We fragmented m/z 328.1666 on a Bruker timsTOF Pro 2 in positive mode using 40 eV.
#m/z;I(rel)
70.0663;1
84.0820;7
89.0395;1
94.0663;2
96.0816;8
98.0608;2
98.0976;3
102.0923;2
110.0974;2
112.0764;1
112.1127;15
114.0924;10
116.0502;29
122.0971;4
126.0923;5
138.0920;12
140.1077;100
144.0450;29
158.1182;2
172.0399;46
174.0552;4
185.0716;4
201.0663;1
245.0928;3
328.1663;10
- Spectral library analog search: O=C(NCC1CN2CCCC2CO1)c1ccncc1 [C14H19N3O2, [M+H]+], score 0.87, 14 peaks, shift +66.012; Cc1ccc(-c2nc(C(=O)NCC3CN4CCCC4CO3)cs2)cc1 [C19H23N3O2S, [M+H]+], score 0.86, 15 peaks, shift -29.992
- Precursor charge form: [M+H]+
- MolecularFormula: C18H21N3O3
- Identify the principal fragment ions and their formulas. 172.0399 C10H6NO2+; 144.0450 C9H6NO+; 140.1077 C8H14NO+; 138.0920 C8H12NO+; 116.0502 C8H6N+; 114.0924 C6H12NO+; 112.1127 C7H14N+; 96.0816 C6H10N+
- Predicted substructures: amide; tertiary amine; benzene ring; pyridine; morpholine; pyrrolidine
- Proposed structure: O=C(NCC1CN2CCCC2CO1)c1cc(O)nc2ccccc12
